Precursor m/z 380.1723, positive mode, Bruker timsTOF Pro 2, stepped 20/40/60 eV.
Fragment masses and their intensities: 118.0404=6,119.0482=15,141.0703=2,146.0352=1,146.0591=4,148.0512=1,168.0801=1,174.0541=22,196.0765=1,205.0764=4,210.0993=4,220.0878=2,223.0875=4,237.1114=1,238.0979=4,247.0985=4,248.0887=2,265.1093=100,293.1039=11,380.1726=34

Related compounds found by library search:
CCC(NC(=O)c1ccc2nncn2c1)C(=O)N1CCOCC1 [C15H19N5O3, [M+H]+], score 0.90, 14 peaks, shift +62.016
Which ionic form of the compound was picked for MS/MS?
[M+H]+
Formula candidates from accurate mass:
C13H27ClN7O2P (-0.6 ppm), C20H21N5O3 (+1.5 ppm), C15H30ClN5S2 (+5.0 ppm); 79 CHNOPSFCl formulas within 10 ppm
Which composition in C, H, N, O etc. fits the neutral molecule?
C20H21N5O3
Annotate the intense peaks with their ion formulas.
293.1039 C16H13N4O2+, 265.1093 C15H13N4O+, 247.0985 C15H11N4+, 174.0541 C10H8NO2+, 118.0404 C6H4N3+
Substructures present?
amide; benzene ring; pyridine; morpholine
SMILES:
O=C(NC(Cc1ccccc1)C(=O)N1CCOCC1)c1ccc2nncn2c1
